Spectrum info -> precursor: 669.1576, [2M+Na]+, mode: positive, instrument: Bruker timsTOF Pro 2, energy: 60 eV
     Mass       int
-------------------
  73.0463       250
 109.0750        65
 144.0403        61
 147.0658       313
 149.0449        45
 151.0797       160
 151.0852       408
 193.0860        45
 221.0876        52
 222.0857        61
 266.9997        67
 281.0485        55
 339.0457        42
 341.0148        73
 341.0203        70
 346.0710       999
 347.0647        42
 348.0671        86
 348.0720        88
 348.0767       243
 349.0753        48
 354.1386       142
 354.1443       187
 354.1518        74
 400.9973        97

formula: C15H15ClFN3O2
precursor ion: C30H30Cl2F2N6NaO4+
smiles: CNC(=O)C1CCCN1C(=O)c1[nH]c2ccc(F)cc2c1Cl
